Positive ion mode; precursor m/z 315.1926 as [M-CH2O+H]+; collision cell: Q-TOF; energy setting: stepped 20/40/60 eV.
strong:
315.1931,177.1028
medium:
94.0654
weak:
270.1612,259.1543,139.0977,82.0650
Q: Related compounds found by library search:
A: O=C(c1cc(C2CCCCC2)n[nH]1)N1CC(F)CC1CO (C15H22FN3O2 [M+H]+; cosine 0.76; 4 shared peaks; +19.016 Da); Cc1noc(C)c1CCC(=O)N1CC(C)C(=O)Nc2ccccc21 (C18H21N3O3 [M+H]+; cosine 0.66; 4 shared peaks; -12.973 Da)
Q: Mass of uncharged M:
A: 344.1961
Q: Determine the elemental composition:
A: C17H24N6O2
Q: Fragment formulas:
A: 177.1028 C10H13N2O+; 139.0977 C6H11N4+
Q: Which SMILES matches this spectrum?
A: COC1CN(C(=O)c2cc(C3CCCCC3)n[nH]2)CC1c1c[nH]nn1
